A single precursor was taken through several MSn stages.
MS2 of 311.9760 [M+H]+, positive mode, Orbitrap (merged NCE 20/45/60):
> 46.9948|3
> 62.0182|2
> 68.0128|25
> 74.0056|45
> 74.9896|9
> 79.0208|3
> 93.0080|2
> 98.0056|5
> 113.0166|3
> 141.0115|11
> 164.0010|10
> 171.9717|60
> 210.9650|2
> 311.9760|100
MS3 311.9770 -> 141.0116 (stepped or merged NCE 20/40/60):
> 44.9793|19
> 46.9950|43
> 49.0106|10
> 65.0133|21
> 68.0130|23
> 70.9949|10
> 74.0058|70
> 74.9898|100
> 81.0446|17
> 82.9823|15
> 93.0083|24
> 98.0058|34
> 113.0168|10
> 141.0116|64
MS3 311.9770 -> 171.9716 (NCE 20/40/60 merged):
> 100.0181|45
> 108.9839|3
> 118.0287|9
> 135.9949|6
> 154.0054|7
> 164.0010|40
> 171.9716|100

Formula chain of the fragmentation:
C12H8Cl2N3OS+ -(C7H3Cl2N)-> C5H5N2OS+
{"formula": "C12H7Cl2N3OS", "smiles": "CSc1nc(-c2ccc(Cl)cc2Cl)[nH]c(=O)c1C#N"}
